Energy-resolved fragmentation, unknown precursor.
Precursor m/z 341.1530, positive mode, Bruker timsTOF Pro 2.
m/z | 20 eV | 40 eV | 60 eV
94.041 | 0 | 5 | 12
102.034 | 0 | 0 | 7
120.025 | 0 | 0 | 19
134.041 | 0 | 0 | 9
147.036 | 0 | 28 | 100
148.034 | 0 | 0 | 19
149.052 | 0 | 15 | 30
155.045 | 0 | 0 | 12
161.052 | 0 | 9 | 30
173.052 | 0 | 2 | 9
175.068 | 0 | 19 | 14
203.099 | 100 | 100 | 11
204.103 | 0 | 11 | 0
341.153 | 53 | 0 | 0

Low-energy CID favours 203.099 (C12H12FN2+), whereas high-energy CID favours 147.036 (C8H4FN2+).
Question: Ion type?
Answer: [M+H]+
Question: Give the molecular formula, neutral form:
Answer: C17H17FN6O
Question: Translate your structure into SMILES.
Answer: N#Cc1ccc(N2CCCC(NC(=O)c3nccnc3N)C2)c(F)c1
Question: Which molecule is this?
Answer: 3-amino-N-[1-(4-cyano-2-fluorophenyl)piperidin-3-yl]pyrazine-2-carboxamide
